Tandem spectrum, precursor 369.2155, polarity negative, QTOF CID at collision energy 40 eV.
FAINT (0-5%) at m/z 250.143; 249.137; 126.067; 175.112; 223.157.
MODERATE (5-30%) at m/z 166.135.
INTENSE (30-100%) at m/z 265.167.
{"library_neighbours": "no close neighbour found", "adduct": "[M+HCOO]-", "candidate_formulas": "C9H28N10OS (+1.5 ppm), C16H28N4O3 (+3.6 ppm), C13H32N4O3S (-6.8 ppm); 17 CHNOPSFCl formulas within 10 ppm", "formula": "C16H28N4O3", "fragments": "265.167 C13H21N4O2-; 249.137 C12H17N4O2-; 166.135 C9H16N3-", "groups": "amide; alcohol", "smiles": "Cn1nc(CC2CCCCC2NC(=O)CC(C)(C)O)n(C)c1=O"}
